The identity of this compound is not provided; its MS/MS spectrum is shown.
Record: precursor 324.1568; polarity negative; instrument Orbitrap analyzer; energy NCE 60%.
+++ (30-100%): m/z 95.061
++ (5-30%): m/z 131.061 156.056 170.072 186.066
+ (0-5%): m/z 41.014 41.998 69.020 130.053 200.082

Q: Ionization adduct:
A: [M-H]-
Q: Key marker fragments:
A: 41.998 = cyanate
Q: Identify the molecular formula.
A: C16H19N7O
Q: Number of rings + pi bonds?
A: 11
Q: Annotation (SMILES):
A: Cc1cc(C)n(CCNC(=O)c2ccc(C)c(-n3cnnn3)c2)n1
Q: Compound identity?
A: EiM08-40251
